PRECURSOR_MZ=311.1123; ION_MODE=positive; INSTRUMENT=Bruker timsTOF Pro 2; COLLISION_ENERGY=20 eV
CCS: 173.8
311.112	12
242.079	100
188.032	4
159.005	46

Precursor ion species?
[M+H]+
Monoisotopic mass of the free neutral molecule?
310.1041
Composition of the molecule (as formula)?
C14H13F3N4O
Resolved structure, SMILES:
O=C(c1cc(F)c(F)cc1F)N1CCC(n2ccnn2)CC1
